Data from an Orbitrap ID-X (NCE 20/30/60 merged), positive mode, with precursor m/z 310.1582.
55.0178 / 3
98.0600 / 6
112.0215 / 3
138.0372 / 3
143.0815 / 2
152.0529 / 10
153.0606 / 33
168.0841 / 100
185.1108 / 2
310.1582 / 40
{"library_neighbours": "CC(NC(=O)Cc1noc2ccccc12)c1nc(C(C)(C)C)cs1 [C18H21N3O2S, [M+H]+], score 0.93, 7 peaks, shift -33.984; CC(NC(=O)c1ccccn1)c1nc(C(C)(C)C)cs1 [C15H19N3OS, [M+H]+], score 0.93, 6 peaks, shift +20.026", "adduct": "[M+H]+", "neutral_mass": "309.1511", "formula": "C15H23N3O2S", "precursor_ion": "C15H24N3O2S+", "rdbe": "6", "smiles": "s1cc(C(C)(C)C)nc1C(C)NC(=O)C1CCCC(=O)N1"}
